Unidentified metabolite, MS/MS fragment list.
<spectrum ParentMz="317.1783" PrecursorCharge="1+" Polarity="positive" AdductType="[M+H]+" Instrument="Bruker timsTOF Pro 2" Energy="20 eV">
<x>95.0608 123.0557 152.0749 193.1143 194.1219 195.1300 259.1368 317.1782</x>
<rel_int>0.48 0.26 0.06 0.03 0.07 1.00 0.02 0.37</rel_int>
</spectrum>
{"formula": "C17H21FN4O", "smiles": "N1(CCC)CCN(C(=O)Cc2ccn(C)n2)c2cc(F)ccc21", "name": "1-(7-fluoro-4-propyl-1,2,3,4-tetrahydroquinoxalin-1-yl)-2-(1-methyl-1H-pyrazol-3-yl)ethan-1-one"}
